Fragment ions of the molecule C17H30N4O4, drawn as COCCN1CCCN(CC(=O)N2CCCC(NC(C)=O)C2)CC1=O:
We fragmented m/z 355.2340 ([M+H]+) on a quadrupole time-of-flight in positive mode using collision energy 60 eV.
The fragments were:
strong (>30%): 84.081 [C5H10N+] 96.081 [C6H10N+] 102.092 [C5H12NO+] 114.092 [C6H12NO+] 155.118 [C8H15N2O+]
medium (5-30%): 70.065 [C4H8N+] 72.081 [C4H10N+] 80.050 [C5H6N+] 82.065 [C5H8N+] 86.060 [C4H8NO+] 86.096 [C5H12N+] 100.076 [C5H10NO+] 112.099 [C6H12N2+] 126.092 [C7H12NO+] 157.135 [C8H17N2O+]
weak (<5%): 84.044 [C4H6NO+]
CCS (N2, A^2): 182.3
